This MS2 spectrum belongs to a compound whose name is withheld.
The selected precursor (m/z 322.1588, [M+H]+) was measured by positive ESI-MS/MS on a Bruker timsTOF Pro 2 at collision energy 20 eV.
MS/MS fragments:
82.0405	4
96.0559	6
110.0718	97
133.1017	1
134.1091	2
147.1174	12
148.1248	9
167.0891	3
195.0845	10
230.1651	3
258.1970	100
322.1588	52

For [M+H]+ the neutral molecule weighs 322.1588 - 1.0073 = 321.1515.
For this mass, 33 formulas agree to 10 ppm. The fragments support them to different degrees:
C16H23N3O2S +1.3 ppm, 52%
C14H28NO3PS -3.8 ppm, 15%
C9H23F3N5O2P -8.2 ppm, 49%
Most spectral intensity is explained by C16H23N3O2S; it sits at +1.3 ppm with RDBE 7.
Top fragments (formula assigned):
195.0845 C11H15OS+, loss of C5H9N3O
148.1248 C11H16+, loss of C5H8N3O2S
147.1174 C11H15+, loss of C5H9N3O2S
110.0718 C5H8N3+, loss of C11H16O2S
96.0559 C4H6N3+, loss of C12H18O2S
82.0405 C3H4N3+, loss of C13H20O2S
Q: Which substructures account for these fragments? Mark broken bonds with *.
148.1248 *c1c(C)c(C)c(C)c(C)c1C
147.1174 *c1c(C)c(C)c(C)c(C)c1C
110.0718 *Cc1ncnn1CC
96.0559 *c1ncnn1CC
Note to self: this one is c1(C)c(C)c(C)c(C)c(C)c1S(=O)(=O)Cc1ncnn1CC, C16H23N3O2S.
